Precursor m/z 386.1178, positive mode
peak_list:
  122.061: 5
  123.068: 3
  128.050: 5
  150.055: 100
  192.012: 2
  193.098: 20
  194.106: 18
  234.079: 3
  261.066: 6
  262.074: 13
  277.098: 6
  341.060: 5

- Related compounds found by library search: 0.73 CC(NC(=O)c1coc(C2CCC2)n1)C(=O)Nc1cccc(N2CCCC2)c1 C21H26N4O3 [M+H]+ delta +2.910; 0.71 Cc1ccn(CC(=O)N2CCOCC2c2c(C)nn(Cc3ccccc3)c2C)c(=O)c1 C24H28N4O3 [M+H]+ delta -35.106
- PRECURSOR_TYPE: [M+H]+
- What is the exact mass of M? 385.1096
- Candidate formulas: C15H26F2NO2PS2 (-1.4 ppm), C19H19N3O4S (+2.3 ppm), C10H24N7O3PS2 (-3.7 ppm); 133 CHNOPSFCl formulas within 10 ppm
- So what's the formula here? C19H19N3O4S
- Which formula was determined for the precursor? C19H20N3O4S+
- Major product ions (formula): 194.106 C10H14N2O2+; 193.098 C10H13N2O2+; 150.055 C8H8NO2+
- Canonical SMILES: N(C)(C)C(=O)c1ccc(OC)c(NS(=O)(=O)c2cccc3cccnc23)c1
- Which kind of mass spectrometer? Bruker timsTOF Pro 2
- Which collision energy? 40 eV
- Collision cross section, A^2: 179.6
